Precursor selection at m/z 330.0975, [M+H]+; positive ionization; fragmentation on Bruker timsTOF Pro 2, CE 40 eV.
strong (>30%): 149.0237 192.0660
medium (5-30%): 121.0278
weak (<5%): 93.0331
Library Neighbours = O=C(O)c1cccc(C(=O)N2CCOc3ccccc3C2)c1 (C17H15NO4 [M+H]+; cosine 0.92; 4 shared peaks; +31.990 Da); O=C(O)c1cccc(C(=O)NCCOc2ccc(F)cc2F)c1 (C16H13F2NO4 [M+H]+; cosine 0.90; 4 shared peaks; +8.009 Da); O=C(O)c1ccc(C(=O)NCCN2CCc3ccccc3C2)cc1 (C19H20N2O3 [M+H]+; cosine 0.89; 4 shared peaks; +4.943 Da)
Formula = C17H15NO6
Smiles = C1Oc2ccc(OCCNC(=O)c3ccc(C(=O)O)cc3)cc2O1
